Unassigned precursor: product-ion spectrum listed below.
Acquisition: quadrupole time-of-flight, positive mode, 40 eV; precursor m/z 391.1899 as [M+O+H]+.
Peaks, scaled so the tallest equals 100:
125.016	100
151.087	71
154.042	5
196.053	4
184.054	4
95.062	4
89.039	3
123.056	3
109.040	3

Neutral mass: 374.1873. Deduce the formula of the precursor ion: C20H28ClN4O2+. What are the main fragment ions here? 154.042 C8H9ClN+, 151.087 C8H11N2O+, 125.016 C7H6Cl+, 95.062 C5H7N2+, 89.039 C7H5+. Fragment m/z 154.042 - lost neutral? C12H19N3O2. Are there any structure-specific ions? 125.016 = chlorobenzyl. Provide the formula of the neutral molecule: C20H27ClN4O. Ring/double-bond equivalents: 9. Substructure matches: amide, tertiary amine, benzene ring, pyrazole, aryl chloride. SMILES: C1CN(C(=O)c2c(C)n[nH]c2C(C)C)CCCN1Cc1ccc(Cl)cc1.
